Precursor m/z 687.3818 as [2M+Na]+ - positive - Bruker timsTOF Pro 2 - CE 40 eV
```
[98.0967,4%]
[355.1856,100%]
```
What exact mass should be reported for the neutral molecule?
332.1961
Q: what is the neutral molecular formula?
C16H24N6O2
Unsaturation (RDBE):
8
What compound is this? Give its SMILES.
CCCn1cc(NC(=O)N2CCCCCC2c2noc(C)n2)cn1
